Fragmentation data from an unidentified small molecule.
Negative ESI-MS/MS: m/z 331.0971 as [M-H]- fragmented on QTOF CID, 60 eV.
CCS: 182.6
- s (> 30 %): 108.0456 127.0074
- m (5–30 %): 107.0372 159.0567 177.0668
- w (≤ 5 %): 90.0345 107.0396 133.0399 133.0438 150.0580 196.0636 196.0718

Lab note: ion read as [M-H]-, so M = 331.0971 + 1.0073 = 332.1044 Da.
Mass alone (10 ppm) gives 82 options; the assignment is C16H17ClN4O2, error +1.1 ppm, RDBE 10.
Observed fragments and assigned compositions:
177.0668 C9H9N2O2-, loss of C7H7ClN2
159.0567 C9H7N2O-, loss of C7H9ClN2O
150.0580 C8H8NO2-, loss of C8H8ClN3
127.0074 C5H4ClN2-, loss of C11H12N2O2
108.0456 C6H6NO-, loss of C10H10ClN3O
Taken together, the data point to Cc1ccc(C(=O)N2CCN(c3ccc(Cl)cn3)CC2)c(=O)[nH]1 (C16H17ClN4O2).
